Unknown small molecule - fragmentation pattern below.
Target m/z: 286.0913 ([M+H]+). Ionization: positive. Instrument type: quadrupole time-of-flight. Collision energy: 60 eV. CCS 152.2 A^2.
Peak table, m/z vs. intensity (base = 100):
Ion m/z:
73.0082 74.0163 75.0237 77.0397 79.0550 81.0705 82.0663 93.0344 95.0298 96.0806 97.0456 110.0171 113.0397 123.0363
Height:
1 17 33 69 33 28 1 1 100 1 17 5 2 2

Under [M+H]+, neutral M equals 286.0913 - 1.0073 = 285.0840 Da.
Against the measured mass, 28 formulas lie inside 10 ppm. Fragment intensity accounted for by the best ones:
C11H10F3N5O +1.0 ppm, 100%
C13H16FNO3S +1.9 ppm, 100%
C14H9F2N5 +5.0 ppm, 100%
Explained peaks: C13H16FNO3S ties C14H9F2N5. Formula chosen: C13H16FNO3S (+1.9 ppm, RDBE 6).
Diagnostic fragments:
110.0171 C6H3FO+, loss of C7H14NO2S
97.0456 C6H6F+, loss of C7H11NO3S
95.0298 C6H4F+, loss of C7H13NO3S
81.0705 C6H9+, loss of C7H8FNO3S
Note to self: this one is COc1c(F)cccc1S(=O)(=O)N1C2CCC1CC2, C13H16FNO3S.
